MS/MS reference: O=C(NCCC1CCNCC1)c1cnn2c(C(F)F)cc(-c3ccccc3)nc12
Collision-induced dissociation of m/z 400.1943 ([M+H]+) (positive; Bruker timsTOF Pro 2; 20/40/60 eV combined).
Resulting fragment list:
  112.112[4]
  133.045[2]
  140.050[4]
  160.057[4]
  244.068[6]
  272.064[100]
  400.195[47]
